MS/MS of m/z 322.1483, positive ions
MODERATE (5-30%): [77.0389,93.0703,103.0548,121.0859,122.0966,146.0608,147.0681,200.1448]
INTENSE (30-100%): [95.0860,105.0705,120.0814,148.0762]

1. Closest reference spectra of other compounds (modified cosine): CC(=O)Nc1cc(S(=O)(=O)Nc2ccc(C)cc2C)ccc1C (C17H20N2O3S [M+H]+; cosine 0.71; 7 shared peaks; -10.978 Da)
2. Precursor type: [M+H]+
3. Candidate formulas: C17H23NO3S (+3.6 ppm), C11H24N5O2PS (+6.8 ppm), C12H21F2N5OS (-7.7 ppm); 30 CHNOPSFCl formulas within 10 ppm
4. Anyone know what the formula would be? C17H23NO3S
5. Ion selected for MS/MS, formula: C17H24NO3S+
6. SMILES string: Cc1c(CS(C)(=O)=O)cccc1NC(=O)CC1=CCCCC1
7. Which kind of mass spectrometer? Bruker timsTOF Pro 2
8. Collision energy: 40 eV
9. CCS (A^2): 176.3
